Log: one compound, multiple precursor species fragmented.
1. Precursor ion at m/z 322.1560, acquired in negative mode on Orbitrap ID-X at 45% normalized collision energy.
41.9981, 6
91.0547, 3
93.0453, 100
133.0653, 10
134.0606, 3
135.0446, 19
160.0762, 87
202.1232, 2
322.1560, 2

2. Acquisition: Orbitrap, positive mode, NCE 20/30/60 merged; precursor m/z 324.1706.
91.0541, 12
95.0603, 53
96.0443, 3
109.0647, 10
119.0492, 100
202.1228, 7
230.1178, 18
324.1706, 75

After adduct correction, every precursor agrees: 323.1633 from 322.1560 as [M-H]-, 323.1633 from 324.1706 as [M+H]+.
FORMULA: C19H21N3O2
FRAGMENTS: from the [M-H]- precursor, 160.0762 C10H10NO-; 134.0606 C8H8NO-; 133.0653 C9H9O-; 93.0453 C5H5N2-; 41.9981 CNO-
NAME: 1-(4-methylbenzoyl)-N-(pyridin-4-yl)piperidine-3-carboxamide
SMILES: Cc1ccc(C(=O)N2CCCC(C(=O)Nc3ccncc3)C2)cc1
